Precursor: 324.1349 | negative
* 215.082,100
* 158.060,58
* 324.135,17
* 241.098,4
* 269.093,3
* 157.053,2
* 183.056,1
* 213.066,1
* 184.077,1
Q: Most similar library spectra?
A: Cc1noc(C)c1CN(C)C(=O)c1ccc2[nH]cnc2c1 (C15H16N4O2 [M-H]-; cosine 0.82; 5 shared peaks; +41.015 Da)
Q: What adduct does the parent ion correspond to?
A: [M-H]-
Q: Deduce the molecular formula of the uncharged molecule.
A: C18H19N3O3
Q: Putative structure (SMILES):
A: CCc1nocc1CN(C)C(=O)c1ccc2c(C)cc(=O)[nH]c2c1
Q: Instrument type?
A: Orbitrap ID-X
Q: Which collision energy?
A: merged NCE 15/20/60
